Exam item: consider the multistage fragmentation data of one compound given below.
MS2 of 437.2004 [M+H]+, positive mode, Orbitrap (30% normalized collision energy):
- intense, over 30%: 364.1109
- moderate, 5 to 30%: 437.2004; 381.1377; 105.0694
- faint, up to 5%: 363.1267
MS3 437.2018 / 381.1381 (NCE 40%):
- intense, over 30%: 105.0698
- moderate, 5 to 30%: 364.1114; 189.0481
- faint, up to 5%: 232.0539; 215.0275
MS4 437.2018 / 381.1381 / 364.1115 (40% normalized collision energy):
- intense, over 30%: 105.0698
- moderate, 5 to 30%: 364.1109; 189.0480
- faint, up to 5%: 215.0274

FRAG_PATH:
C24H29N4O2S+, minus C4H8 gives C20H21N4O2S+, minus H3N gives C20H18N3O2S+
Formula: C24H28N4O2S
SMILES: Cc1ccc(CNC(=O)c2ccc(-n3ccnc3SCC(=O)NC(C)(C)C)cc2)cc1
